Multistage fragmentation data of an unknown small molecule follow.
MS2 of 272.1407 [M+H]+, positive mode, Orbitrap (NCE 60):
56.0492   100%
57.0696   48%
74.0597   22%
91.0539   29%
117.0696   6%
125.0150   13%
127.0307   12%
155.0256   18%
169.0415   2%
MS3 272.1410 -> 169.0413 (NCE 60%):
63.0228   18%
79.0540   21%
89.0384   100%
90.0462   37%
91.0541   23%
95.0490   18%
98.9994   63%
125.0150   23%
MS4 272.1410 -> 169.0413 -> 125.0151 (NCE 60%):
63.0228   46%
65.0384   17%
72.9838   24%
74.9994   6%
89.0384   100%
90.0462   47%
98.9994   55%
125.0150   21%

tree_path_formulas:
C14H23ClNO2+ -(C5H13NO)-> C9H10ClO+ -(C2H4O)-> C7H6Cl+
{"formula": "C14H22ClNO2", "name": "Bupranolol", "smiles": "Cc1ccc(Cl)c(OCC(O)CNC(C)(C)C)c1"}
